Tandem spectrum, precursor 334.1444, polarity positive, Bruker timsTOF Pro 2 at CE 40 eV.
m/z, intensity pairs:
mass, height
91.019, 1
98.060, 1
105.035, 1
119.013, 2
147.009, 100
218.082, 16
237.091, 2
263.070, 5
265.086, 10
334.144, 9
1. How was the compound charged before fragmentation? [M+H]+
2. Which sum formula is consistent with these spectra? C21H19NO3
3. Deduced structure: Cc1c(-c2ccccc2)oc2c(C(=O)N3CCCC3)cccc2c1=O
